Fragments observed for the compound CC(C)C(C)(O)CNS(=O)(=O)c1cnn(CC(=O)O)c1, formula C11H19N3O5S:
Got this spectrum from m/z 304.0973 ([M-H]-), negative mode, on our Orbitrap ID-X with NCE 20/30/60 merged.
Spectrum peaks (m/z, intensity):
│ idx │ m/z │ int │ ion │
│ 1 │ 77.9650 │ 626 │ NO2S- │
│ 2 │ 81.0453 │ 613 │ C4H5N2- │
│ 3 │ 91.9808 │ 54 │ CH2NO2S- │
│ 4 │ 145.0071 │ 441 │ C4H5N2O2S- │
│ 5 │ 160.0180 │ 999 │ C4H6N3O2S- │
│ 6 │ 178.0536 │ 66 │ C6H12NO3S- │
│ 7 │ 260.1068 │ 917 │ C10H18N3O3S- │
│ 8 │ 304.0967 │ 338 │ C11H18N3O5S- │
